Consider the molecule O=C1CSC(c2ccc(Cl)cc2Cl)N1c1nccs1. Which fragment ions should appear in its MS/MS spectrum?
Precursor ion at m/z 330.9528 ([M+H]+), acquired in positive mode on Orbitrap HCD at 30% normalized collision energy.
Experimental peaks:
126.9956 34 C4H3N2OS+
220.9936 18 C10H6ClN2S+
256.9698 100 C10H7Cl2N2S+
330.9524 5 C12H9Cl2N2OS2+
